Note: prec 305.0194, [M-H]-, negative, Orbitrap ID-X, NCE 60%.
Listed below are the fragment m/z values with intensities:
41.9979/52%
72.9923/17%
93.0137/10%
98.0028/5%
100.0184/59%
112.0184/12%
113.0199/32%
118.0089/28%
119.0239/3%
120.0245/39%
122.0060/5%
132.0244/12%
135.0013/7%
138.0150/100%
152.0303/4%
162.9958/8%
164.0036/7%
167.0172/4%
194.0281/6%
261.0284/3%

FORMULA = C14H8F2N2O2S
RDBE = 11
GROUPS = amide, benzene ring, thiophene, aryl fluoride
SMILES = O=C(Nc1cc(-c2ccsc2)no1)c1ccc(F)c(F)c1
